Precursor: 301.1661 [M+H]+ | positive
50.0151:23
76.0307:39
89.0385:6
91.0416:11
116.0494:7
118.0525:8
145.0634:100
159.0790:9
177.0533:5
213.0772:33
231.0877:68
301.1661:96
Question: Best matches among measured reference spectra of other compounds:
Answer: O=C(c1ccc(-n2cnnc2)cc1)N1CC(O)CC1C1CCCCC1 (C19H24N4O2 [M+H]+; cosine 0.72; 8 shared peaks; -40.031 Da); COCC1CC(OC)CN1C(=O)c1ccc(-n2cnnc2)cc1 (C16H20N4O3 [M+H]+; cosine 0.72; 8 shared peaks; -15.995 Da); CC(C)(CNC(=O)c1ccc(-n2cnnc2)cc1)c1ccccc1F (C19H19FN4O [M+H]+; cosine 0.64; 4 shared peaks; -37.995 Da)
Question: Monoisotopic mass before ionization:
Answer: 300.1586
Question: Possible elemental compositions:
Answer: C16H20N4O2 (+0.7 ppm), C10H26Cl2N6 (-2.6 ppm), C13H24ClF3N2 (+2.7 ppm), C8H24N6O4S (+2.8 ppm), C13H21FN4O3 (-3.1 ppm); 13 CHNOPSFCl formulas within 5 ppm
Question: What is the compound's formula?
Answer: C16H20N4O2
Question: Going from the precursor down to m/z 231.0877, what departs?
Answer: C5H10
Question: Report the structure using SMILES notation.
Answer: CCC1(C)COCCN1C(=O)c1ccc(-n2cnnc2)cc1
Question: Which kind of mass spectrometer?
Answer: Orbitrap ID-X, MSn scans merged into one pseudo-MS2
Question: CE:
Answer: merged NCE 20/40/60
